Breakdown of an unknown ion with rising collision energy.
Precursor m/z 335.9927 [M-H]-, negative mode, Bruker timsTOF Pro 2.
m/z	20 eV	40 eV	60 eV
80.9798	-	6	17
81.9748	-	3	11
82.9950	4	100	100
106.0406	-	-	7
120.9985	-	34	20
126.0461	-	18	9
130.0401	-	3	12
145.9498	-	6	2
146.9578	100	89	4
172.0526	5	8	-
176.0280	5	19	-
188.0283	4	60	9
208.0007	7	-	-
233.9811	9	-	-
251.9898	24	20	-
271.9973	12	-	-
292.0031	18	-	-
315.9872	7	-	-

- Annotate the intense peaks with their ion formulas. 292.0031 C9H8F2N3O2S2-, 271.9973 C9H7FN3O2S2-, 146.9578 C4H3O2S2-, 126.0461 C5H5FN3-, 80.9798 C4HS-
- Neutral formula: C10H9F2N3O4S2
- SMILES: c1c(S(=O)(=O)Nc2c(C(F)F)n[nH]c2C)csc1C(=O)O
- Putative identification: 4-{[3-(difluoromethyl)-5-methyl-1H-pyrazol-4-yl]sulfamoyl}thiophene-2-carboxylic acid
